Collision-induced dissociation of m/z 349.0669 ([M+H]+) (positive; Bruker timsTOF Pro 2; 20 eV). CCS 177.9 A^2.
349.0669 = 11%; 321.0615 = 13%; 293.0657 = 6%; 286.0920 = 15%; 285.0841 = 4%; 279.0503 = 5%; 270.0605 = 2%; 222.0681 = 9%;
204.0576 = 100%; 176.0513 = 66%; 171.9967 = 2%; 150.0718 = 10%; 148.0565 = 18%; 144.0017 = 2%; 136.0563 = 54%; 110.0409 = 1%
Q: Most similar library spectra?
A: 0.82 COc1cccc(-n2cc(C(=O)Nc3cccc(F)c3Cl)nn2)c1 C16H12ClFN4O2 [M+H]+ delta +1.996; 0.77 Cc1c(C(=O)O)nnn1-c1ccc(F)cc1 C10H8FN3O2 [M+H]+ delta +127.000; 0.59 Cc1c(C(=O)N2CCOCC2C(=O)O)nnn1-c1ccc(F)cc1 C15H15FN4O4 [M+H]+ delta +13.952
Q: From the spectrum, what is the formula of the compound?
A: C16H11ClF2N4O
Q: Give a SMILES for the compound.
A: Cc1c(C(=O)Nc2ccc(F)cc2Cl)nnn1-c1ccc(F)cc1
